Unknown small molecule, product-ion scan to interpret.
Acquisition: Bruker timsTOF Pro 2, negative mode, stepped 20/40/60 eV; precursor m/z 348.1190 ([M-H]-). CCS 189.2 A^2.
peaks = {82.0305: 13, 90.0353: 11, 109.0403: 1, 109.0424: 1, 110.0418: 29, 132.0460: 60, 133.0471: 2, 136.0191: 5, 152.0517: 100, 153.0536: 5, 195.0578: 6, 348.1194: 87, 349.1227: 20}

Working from [M-H]-: M = 348.1190 + 1.0073 = 349.1263 Da.
Within 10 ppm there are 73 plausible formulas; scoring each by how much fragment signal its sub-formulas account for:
C17H20FN3O2S +0.7 ppm, 92%
C16H22ClF2NO3 +1.9 ppm, 90%
C14H18F3N3O4 +3.8 ppm, 90%
Top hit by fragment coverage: C17H20FN3O2S [+0.7 ppm, RDBE 9]
Interpreting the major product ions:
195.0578 C9H8FN2O2-, loss of C8H11NS
152.0517 C8H7FNO-, loss of C9H12N2OS
132.0460 C8H6NO-, loss of C9H13FN2OS
110.0418 C6H5FN-, loss of C11H14N2O2S
90.0353 C6H4N-, loss of C11H15FN2O2S
Result: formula C17H20FN3O2S, SMILES CC(=O)Nc1ccc(F)c(C(=O)NC(C)c2csc(C(C)C)n2)c1
